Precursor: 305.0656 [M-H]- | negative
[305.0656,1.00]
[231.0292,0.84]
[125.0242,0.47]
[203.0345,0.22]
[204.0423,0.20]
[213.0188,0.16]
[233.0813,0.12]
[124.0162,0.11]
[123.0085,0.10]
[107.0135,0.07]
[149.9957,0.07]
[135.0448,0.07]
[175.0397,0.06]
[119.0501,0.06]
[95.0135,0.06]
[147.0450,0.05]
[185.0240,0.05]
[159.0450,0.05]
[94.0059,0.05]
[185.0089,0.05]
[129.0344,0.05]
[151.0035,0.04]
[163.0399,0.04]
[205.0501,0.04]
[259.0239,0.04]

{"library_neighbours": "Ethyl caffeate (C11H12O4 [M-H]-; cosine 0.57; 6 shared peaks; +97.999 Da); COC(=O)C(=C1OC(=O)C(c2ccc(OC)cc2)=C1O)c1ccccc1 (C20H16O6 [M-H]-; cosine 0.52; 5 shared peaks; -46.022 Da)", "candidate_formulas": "C14H9F3N4O (+0.1 ppm), C15H14O7 (-3.5 ppm), C10H16FN4O2PS (+4.3 ppm); 32 CHNOPSFCl formulas within 5 ppm", "formula": "C15H14O7", "precursor_ion": "C15H13O7-", "fragments": "231.0292 C12H7O5-; 203.0345 C11H7O4-; 125.0242 C6H5O3-", "smiles": "CCOC(=O)c1ccc(CC(=O)c2ccc(O)c(O)c2O)o1", "instrument": "Orbitrap ID-X, MSn scans merged into one pseudo-MS2", "collision_energy": "NCE 20/30/40/60 merged"}
